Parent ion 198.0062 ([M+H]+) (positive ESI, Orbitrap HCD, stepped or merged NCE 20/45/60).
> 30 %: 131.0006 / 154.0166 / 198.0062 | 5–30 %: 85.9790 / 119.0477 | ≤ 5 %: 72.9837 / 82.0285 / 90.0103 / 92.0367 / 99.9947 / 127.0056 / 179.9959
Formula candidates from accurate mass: C6H4N3O3P (-0.5 ppm), C7H4ClN3O2 (-1.4 ppm), C5H8FNO2S2 (+4.4 ppm). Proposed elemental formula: C7H4ClN3O2. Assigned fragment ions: 154.0166 C6H5ClN3+; 119.0477 C6H5N3+. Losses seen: CO2 (carbon dioxide) to 154.0166. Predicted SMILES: O=C(O)c1cnc2ncc(Cl)cn12. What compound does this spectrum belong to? 6-chloroimidazo[1,2-a]pyrimidine-3-carboxylic acid.
